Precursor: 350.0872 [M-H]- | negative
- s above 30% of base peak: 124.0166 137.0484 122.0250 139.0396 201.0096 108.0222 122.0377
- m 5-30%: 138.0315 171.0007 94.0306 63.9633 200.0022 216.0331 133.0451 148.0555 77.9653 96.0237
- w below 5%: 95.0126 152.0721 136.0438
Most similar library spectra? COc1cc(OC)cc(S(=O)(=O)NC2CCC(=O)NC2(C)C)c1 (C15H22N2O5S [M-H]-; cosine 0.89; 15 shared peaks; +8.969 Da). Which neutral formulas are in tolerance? C7H14ClF4N9O (-0.3 ppm), C17H18FNO4S (+1.2 ppm), C13H18FNO9 (-5.9 ppm), C15H17F4NO2S (+8.2 ppm); 94 CHNOPSFCl formulas within 10 ppm. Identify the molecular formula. C17H18FNO4S. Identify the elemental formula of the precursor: C17H17FNO4S-. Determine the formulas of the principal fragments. 216.0331 C8H10NO4S-, 201.0096 C7H7NO4S-, 200.0022 C7H6NO4S-, 122.0377 C7H6O2-, 63.9633 O2S-. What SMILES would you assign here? COc1cc(OC)cc(S(=O)(=O)NC2CCc3cc(F)ccc32)c1. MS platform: Bruker timsTOF Pro 2. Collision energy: 60 eV. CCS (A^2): 181.8.
